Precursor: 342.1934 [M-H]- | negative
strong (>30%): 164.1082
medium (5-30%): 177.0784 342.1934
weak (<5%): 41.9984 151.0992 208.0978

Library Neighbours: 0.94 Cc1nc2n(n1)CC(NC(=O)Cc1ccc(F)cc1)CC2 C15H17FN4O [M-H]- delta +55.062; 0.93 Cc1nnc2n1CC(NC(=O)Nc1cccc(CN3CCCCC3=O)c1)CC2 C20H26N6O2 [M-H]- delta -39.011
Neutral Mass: 343.2008
Candidate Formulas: C18H25N5O2 (-0.4 ppm), C15H29ClF3N3 (+1.4 ppm), C13H26ClN9 (+2.1 ppm), C17H29NO6 (+3.5 ppm); 14 CHNOPSFCl formulas within 5 ppm
Formula: C18H25N5O2
Fragments: 177.0784 C8H9N4O-; 164.1082 C10H14NO-
Smiles: Cc1nc2n(n1)CC(NC(=O)Nc1cccc(OCC(C)C)c1)CC2
Instrument: Orbitrap ID-X
Collision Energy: NCE 15%
